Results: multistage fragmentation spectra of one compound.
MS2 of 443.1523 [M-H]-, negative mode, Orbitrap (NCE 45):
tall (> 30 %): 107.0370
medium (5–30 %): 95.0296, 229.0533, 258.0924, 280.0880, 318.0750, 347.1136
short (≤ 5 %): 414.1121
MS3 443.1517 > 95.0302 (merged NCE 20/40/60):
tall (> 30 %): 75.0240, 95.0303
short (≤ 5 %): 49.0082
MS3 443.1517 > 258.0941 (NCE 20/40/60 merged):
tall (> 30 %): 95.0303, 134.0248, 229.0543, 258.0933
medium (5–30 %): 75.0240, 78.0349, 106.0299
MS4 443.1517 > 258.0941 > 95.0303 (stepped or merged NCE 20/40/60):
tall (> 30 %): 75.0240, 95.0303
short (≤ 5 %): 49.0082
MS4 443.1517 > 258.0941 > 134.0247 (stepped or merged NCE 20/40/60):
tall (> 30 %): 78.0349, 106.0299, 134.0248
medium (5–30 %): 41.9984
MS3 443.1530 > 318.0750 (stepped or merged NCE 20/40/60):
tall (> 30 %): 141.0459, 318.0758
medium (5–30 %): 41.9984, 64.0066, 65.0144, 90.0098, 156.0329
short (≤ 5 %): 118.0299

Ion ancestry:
C25H20FN4O3- -(C19H16N4O3)-> C6H4F-
C25H20FN4O3- -(C8H10F)-> C17H10N4O3-
1. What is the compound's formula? C25H21FN4O3
2. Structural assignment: CCOc1ccc(NC(=O)c2cnn(-c3ccccc3)c2NC(=O)c2ccccc2F)cc1
